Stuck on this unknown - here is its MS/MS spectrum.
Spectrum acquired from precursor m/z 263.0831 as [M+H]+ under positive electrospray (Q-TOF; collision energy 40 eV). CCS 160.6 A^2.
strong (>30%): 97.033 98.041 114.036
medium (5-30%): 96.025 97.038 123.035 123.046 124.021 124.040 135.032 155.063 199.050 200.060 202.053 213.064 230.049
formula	C13H11FN2O3
smiles	COc1ccc(O)c(NC(=O)c2ccncc2F)c1
name	3-fluoro-N-(2-hydroxy-5-methoxyphenyl)pyridine-4-carboxamide
